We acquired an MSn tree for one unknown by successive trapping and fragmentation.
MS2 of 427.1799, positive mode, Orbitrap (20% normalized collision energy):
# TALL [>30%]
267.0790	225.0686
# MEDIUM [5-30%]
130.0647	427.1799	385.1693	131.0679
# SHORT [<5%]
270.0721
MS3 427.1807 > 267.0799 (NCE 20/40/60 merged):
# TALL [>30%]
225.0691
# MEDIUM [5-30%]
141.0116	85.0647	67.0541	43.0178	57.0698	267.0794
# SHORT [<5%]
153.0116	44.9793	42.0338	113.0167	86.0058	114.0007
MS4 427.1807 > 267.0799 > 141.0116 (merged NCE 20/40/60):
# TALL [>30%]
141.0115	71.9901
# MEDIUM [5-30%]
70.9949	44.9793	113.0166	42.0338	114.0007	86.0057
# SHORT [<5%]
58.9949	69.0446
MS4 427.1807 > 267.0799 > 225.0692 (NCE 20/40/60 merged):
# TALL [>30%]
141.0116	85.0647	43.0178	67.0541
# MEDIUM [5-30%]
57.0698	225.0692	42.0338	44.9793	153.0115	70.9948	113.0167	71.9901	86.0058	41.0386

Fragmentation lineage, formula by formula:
C22H27N4O3S+ -(C10H12N2)-> C12H15N2O3S+ -(C7H10O2)-> C5H5N2OS+
C22H27N4O3S+ -(C10H12N2)-> C12H15N2O3S+ -(C2H2O)-> C10H13N2O2S+
Q: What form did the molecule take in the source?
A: [M+H]+
Q: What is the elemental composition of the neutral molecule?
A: C22H26N4O3S
Q: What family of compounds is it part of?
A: Indoles and derivatives / Indoles
Q: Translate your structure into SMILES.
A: CC(=O)N(CC1CCCO1)c1nc(C)c(C(=O)NCCc2c[nH]c3ccccc23)s1
